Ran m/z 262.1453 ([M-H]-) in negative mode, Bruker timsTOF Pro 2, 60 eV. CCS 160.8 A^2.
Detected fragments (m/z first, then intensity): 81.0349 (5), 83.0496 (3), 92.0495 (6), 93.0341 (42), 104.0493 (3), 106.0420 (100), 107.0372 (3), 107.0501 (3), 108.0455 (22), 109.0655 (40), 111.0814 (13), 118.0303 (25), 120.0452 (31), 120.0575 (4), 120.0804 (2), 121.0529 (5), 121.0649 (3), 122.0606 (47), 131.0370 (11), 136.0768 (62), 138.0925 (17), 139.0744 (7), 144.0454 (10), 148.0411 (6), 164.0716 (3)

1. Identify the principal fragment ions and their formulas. 136.0768 C8H10NO-; 122.0606 C7H8NO-; 109.0655 C7H9O-; 106.0420 C7H6O-; 93.0341 C6H5O-
2. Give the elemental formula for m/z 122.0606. C7H8NO-
3. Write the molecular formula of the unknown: C15H21NO3
4. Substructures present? amide, phenol, alcohol, benzene ring
5. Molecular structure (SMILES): O=C(CC1CCCCC1O)NCc1cccc(O)c1
